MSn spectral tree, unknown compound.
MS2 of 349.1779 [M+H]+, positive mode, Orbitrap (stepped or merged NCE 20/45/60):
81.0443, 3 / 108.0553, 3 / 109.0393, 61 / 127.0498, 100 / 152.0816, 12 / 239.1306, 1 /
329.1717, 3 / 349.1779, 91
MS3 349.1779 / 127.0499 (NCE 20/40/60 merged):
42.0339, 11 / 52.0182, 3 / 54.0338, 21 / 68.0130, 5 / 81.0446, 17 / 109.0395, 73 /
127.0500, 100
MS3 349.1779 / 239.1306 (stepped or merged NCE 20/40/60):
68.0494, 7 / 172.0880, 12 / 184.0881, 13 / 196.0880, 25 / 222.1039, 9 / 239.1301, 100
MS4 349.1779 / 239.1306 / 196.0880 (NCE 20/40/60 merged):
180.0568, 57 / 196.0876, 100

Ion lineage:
C16H22FN6O2+, minus C5H6N2O gives C11H16FN4O+, minus C2H5N gives C9H11FN3O+
{"formula": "C16H21FN6O2", "smiles": "c1(F)c(C(C)C)nc(N2CCN(C(=O)c3cn(C)cn3)CC2)[nH]c1=O"}
